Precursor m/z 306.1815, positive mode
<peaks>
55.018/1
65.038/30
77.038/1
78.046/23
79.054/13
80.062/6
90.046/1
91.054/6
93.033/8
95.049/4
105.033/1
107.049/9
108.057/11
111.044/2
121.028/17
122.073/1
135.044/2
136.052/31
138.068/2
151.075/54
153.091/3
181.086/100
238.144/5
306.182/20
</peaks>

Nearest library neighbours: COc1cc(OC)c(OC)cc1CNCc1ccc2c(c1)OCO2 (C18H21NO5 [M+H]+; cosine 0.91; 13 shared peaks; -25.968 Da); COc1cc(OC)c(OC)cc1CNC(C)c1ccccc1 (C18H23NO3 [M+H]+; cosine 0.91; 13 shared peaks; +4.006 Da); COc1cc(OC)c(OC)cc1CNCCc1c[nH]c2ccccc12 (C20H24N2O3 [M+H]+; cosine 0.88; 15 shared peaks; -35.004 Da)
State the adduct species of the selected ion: [M+H]+
Assigned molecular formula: C16H23N3O3
Composition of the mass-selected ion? C16H24N3O3+
Suggested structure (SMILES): n1ccn(CCCNCc2cc(OC)c(OC)cc2OC)c1
Instrument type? Orbitrap ID-X, MSn scans merged into one pseudo-MS2
CE: merged NCE 15/20/40/60
